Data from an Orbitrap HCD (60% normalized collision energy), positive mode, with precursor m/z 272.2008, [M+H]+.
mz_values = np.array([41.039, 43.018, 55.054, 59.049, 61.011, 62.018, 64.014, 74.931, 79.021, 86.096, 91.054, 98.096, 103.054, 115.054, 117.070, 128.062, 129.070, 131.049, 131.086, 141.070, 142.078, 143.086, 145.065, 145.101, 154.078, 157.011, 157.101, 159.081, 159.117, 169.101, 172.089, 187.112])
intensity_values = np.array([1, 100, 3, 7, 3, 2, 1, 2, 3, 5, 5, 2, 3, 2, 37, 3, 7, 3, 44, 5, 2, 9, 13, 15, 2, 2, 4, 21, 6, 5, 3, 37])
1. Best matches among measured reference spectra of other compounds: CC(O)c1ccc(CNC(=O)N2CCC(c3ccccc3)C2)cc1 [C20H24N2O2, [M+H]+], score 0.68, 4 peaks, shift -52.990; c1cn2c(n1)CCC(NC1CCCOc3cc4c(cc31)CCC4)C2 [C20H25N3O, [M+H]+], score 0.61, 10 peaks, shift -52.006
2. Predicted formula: C18H25NO
3. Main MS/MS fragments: 187.112 C13H15O+; 131.086 C10H11+; 43.018 C2H3O+
4. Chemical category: Benzenoids / Tetralins
5. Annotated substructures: ketone; tertiary amine; benzene ring; piperidine
6. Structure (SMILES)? CC1(CCN2CCCCC2)C(=O)CCc2ccccc21
7. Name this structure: Nepinalone
